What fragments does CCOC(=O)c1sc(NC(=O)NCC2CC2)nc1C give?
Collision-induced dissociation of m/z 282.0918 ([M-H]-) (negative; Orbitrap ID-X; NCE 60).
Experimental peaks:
up to 5%:
97.970 / 65.014 [C3HN2-] / 112.010 [C4H4N2S-] / 69.975 / 58.996
5 to 30%:
138.997 [C5H3N2OS-] / 83.991
over 30%:
111.002 [C4H3N2S-]
